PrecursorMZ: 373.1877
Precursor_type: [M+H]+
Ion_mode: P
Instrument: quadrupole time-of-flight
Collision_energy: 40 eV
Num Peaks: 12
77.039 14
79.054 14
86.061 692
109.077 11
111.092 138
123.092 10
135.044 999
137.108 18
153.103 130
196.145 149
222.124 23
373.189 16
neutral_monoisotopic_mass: 372.1798
Formula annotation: C19H24N4O4
Index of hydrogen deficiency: 10
Annotated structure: Cc1nn(C)c(C)c1C1COCCN1C(=O)NCc1ccc2c(c1)OCO2
Name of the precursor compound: N-[(1,3-dioxaindan-5-yl)methyl]-3-(1,3,5-trimethyl-1H-pyrazol-4-yl)morpholine-4-carboxamide
